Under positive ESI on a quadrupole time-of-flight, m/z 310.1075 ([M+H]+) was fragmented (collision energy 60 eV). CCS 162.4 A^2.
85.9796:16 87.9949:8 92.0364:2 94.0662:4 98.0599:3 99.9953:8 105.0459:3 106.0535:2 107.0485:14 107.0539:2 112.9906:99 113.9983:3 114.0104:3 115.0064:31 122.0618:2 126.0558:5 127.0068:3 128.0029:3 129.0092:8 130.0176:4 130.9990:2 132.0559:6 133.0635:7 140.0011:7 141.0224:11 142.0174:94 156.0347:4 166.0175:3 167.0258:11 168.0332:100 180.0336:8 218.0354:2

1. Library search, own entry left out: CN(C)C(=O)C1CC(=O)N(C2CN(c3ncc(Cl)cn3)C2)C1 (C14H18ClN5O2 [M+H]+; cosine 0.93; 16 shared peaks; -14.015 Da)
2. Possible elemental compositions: C13H16ClN5O2 (+3.1 ppm), C7H18ClF2N5O4 (-4.3 ppm), C6H18F3N7S2 (-4.8 ppm), C16H12FN5O (-7.7 ppm), C10H17ClF5N3 (-9.4 ppm); 48 CHNOPSFCl formulas within 10 ppm
3. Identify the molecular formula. C13H16ClN5O2
4. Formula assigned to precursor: C13H17ClN5O2+
5. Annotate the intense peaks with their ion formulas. 180.0336 C8H7ClN3+, 168.0332 C7H7ClN3+, 142.0174 C5H5ClN3+, 141.0224 C6H6ClN2+, 140.0011 C5H3ClN3+, 115.0064 C4H4ClN2+, 112.9906 C4H2ClN2+, 107.0485 C7H7O+
6. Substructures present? amide; lactam; pyrimidine; aryl chloride
7. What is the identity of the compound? 1-[1-(5-chloropyrimidin-2-yl)azetidin-3-yl]-N-methyl-5-oxopyrrolidine-3-carboxamide
8. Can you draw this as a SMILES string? CNC(=O)C1CC(=O)N(C2CN(c3ncc(Cl)cn3)C2)C1
